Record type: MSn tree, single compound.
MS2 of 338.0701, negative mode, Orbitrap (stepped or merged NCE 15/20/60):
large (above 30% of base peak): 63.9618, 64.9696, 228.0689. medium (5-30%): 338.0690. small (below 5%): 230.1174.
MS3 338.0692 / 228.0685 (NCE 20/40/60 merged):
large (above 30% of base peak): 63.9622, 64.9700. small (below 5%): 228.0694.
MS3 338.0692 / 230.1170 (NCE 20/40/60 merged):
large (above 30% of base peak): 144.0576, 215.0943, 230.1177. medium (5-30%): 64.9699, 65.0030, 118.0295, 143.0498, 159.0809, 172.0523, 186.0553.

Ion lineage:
C15H16NO6S-, minus C5H2O3 gives C10H14NO3S-
Q: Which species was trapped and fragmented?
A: [M-H]-
Q: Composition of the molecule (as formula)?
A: C15H17NO6S
Q: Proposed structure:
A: CCN(Cc1ccc(OC)cc1)S(=O)(=O)c1cc(C(=O)O)co1
